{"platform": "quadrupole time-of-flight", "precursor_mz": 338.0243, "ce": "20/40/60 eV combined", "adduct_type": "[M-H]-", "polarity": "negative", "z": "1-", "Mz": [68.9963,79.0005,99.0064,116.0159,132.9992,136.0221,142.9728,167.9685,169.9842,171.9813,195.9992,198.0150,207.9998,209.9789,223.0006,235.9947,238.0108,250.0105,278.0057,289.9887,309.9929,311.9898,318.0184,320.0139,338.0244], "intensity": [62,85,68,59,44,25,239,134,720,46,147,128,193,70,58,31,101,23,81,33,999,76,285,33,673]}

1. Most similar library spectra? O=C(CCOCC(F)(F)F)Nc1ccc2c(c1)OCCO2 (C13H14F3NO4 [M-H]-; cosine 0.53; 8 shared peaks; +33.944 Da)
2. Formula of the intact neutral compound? C13H13ClF3NO2S
3. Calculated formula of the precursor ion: C13H12ClF3NO2S-
4. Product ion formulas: 318.0184 C13H11ClF2NO2S-; 309.9929 C11H8ClF3NO2S-; 207.9998 C10H7ClNS-; 198.0150 C9H9ClNS-; 195.9992 C9H7ClNS-; 169.9842 C7H5ClNS-; 167.9685 C7H3ClNS-; 142.9728 C6H4ClS-
5. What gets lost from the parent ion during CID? FH (hydrogen fluoride) to 318.0184; C2H4 (ethylene) to 309.9929
6. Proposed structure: O=C(COCC(F)(F)F)NC1CCSc2ccc(Cl)cc21
